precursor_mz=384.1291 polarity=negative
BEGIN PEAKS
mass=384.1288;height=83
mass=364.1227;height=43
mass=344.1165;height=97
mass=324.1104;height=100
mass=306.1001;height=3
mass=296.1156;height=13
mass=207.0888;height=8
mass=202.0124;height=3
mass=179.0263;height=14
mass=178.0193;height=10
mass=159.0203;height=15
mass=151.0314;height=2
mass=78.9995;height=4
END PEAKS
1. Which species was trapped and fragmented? [M-H]-
2. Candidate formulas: C16H18F3N5O3 (+0.5 ppm), C12H28N5O3PS2 (-1.9 ppm), C14H20FN7O3S (+8.2 ppm); 107 CHNOPSFCl formulas within 10 ppm
3. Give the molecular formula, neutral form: C16H18F3N5O3
4. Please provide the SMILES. COCc1nc2n(n1)CC(NC(=O)c1cccnc1OCC(F)(F)F)CC2
5. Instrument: Bruker timsTOF Pro 2
6. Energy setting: 20 eV
7. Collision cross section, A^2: 200.4
